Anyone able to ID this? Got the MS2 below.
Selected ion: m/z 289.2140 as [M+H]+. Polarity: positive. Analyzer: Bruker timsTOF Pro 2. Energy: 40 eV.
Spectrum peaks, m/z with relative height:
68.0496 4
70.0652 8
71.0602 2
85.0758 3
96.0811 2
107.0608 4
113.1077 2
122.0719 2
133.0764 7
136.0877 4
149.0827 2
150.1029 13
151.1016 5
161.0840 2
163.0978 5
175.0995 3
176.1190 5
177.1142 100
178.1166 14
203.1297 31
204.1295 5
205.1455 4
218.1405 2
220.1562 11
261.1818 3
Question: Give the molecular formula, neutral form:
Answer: C15H24N6
Question: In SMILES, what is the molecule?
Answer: c1nc(NC2CC2)cc(N2CCN(C3CCNC3)CC2)n1
